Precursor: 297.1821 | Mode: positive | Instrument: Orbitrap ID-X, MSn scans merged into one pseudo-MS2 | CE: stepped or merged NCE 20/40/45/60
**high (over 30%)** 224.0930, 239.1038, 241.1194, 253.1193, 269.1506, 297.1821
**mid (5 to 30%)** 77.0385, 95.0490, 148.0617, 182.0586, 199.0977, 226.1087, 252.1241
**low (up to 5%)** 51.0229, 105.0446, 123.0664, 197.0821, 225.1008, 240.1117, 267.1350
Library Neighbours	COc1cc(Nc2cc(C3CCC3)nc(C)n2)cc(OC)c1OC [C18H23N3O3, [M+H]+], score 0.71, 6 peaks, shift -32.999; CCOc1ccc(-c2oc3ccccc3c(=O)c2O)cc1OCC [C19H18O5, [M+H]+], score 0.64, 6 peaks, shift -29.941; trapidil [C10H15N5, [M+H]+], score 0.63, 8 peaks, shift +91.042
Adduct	[M+H]+
Candidate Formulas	C16H20N6 (-0.4 ppm), C13H29O5P (-1.5 ppm), C8H24N8O2S (+1.8 ppm), C14H29ClO4 (-2.1 ppm), C15H30ClFS (+2.5 ppm); 11 CHNOPSFCl formulas within 5 ppm
Formula	C16H20N6
Smiles	n1c(N(CC)CC)nc2c(cnn2C)c1Nc1ccccc1
